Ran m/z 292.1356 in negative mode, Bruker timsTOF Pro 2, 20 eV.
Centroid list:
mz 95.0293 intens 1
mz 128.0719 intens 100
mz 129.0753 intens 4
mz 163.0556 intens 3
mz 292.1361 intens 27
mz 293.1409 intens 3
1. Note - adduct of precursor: [M-H]-
2. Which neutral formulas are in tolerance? C16H20FNO3 (+0.5 ppm), C14H22F3NS (+1.3 ppm), C9H20FN7OS (-1.8 ppm), C13H21F2NO4 (-3.4 ppm), C14H17F2N5 (-7.9 ppm); 19 CHNOPSFCl formulas within 10 ppm
3. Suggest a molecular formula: C16H20FNO3
4. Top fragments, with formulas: 128.0719 C6H10NO2-
5. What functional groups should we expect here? carboxylic acid; amide; benzene ring; piperidine; aryl fluoride
6. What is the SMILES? CC(CC(=O)N1CCCCC1C(=O)O)c1ccccc1F
